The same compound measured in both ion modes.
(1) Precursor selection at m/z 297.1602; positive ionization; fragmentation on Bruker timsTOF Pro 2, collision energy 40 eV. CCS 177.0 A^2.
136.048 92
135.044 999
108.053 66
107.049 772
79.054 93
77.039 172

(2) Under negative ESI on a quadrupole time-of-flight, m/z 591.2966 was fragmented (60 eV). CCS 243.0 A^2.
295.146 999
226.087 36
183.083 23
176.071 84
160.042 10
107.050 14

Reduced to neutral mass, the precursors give 296.1529 from 297.1602 as [M+H]+; 296.1519 from 591.2966 as [2M-H]-.
FORMULA	C18H20N2O2
FRAGMENTS	from the [2M-H]- precursor, 295.146 C18H19N2O2-; 176.071 C10H10NO2-
NAME	3-methyl-5-(4-phenylpiperazine-1-carbonyl)phenol
SMILES	Cc1cc(O)cc(C(=O)N2CCN(c3ccccc3)CC2)c1
